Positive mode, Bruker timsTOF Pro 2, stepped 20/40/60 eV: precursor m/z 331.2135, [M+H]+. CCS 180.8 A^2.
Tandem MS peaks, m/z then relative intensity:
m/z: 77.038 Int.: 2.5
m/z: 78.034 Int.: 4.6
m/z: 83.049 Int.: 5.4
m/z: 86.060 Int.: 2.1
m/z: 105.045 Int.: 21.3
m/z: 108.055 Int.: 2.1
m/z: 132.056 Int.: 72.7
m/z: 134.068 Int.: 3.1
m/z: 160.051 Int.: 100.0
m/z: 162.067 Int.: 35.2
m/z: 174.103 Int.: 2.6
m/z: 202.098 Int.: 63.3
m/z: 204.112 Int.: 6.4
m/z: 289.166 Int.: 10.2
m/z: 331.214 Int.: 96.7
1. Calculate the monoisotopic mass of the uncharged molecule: 330.2056
2. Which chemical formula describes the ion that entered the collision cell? C18H27N4O2+
3. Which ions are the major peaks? 289.166 C15H21N4O2+; 202.098 C11H12N3O+; 162.067 C8H8N3O+; 160.051 C8H6N3O+; 132.056 C7H6N3+
4. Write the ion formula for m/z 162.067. C8H8N3O+
5. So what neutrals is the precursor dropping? C3H6 (propene) to 289.166
6. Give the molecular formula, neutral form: C18H26N4O2
7. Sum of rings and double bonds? 8
8. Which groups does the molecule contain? amide, pyridine, pyrazole
9. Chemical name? N-ethyl-6-methyl-N-[(oxolan-3-yl)methyl]-1-(propan-2-yl)-1H-pyrazolo[3,4-b]pyridine-5-carboxamide
10. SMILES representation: C(C)N(CC1CCOC1)C(=O)c1cc2cnn(C(C)C)c2nc1C
